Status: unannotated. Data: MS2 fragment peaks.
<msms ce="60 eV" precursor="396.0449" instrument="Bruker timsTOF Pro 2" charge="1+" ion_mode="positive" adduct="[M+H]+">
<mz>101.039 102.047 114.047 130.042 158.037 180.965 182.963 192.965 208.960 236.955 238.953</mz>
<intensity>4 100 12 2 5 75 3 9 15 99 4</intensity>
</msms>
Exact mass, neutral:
395.0368
Which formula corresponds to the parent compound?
C17H18BrNO5
Compute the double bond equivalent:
9
functional_groups:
ester; amide; methoxy; benzene ring; morpholine; furan; aryl bromide
Deduced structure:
c12cc(Br)ccc1oc(C(=O)N1CC(C)OC(C(=O)OC)C1)c2C
Identity:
methyl (6R)-4-(5-bromo-3-methyl-1-benzofuran-2-carbonyl)-6-methylmorpholine-2-carboxylate
